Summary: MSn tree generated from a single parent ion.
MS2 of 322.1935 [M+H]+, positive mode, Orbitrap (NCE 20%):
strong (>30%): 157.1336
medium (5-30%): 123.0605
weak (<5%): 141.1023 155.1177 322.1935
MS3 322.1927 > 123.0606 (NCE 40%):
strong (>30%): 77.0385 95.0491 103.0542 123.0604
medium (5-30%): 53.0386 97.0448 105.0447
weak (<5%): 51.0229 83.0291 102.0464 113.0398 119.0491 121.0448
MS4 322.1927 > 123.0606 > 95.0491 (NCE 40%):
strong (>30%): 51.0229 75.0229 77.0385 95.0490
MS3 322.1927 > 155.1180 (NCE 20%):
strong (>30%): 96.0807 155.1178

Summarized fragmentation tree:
C17H25FN3O2+ -(C9H17N3O2)-> C8H8F+
C17H25FN3O2+ -(C9H10FNO)-> C8H15N2O+
What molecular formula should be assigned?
C17H24FN3O2
Assigned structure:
CC(=O)N1CCC(CN(C)C(=O)NCc2ccc(F)c(C)c2)C1
